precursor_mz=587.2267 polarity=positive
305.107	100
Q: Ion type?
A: [2M+Na]+
Q: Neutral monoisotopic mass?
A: 282.1180
Q: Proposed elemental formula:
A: C14H16F2N2O2
Q: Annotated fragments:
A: 305.107 C14H16F2N2NaO2+
Q: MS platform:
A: Bruker timsTOF Pro 2
Q: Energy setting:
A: 40 eV
Q: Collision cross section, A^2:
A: 234.2
